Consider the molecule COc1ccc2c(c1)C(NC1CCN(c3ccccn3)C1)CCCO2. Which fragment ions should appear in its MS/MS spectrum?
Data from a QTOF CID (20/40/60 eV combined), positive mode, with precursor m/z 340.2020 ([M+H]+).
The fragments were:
mz,intensity,formula
91.055,9,C7H7+
107.051,4,C7H7O+
115.055,2,C9H7+
117.071,4,C9H9+
121.065,37,C8H9O+
137.060,3,C8H9O2+
145.065,2,C10H9O+
147.045,3,C9H7O2+
147.092,6,C9H11N2+
149.061,20,C9H9O2+
149.097,9,C10H13O+
162.068,4,
164.119,23,C9H14N3+
177.092,100,C11H13O2+
340.203,4,C20H26N3O2+
Ion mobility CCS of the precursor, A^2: 177.7
